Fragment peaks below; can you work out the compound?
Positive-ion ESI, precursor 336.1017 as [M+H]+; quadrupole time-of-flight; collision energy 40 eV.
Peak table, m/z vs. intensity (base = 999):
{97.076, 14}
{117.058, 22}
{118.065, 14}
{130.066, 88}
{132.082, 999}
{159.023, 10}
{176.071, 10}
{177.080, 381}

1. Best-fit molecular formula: C15H17N3O4S
2. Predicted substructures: carboxylic acid; aniline nitrogen; sulfonamide; benzene ring; imidazole
3. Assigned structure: Cc1nc(S(=O)(=O)N2CCC(C(=O)O)c3ccccc32)cn1C
